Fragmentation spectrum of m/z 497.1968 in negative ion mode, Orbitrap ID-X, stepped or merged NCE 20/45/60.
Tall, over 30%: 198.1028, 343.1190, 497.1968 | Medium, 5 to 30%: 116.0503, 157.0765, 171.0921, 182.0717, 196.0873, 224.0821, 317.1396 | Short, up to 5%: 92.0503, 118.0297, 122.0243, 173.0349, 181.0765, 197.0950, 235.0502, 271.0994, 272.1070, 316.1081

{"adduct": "[M-H]-", "formula": "C32H26N4O2", "class": "Benzenoids > Benzene and substituted derivatives > Anilides", "smiles": "Cc1nc2c([nH]1)CCN(C(=O)c1ccc(NC(=O)c3ccccc3-c3ccccc3)cc1)c1ccccc1-2", "name": "Conivaptan"}
